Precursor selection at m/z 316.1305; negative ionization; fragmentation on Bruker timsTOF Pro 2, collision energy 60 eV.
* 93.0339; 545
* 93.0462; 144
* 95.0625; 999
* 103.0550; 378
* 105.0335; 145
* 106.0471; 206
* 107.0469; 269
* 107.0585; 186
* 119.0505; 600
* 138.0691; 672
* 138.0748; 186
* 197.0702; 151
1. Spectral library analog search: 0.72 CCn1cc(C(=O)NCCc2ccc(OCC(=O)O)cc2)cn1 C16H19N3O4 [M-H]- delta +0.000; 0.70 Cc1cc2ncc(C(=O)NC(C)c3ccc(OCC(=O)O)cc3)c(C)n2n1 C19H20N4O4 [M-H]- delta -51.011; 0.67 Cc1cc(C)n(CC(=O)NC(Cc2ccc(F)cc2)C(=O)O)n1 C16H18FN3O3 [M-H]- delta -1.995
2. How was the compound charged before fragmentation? [M-H]-
3. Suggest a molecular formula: C16H19N3O4
4. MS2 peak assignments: 119.0505 C8H7O-; 105.0335 C7H5O-; 103.0550 C8H7-; 95.0625 C5H7N2-; 93.0462 C5H5N2-; 93.0339 C6H5O-
5. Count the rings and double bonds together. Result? 9
6. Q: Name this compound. 2-(4-{2-[(1,5-dimethyl-1H-pyrazol-4-yl)formamido]ethyl}phenoxy)acetic acid
7. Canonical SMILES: Cc1c(C(=O)NCCc2ccc(OCC(=O)O)cc2)cnn1C
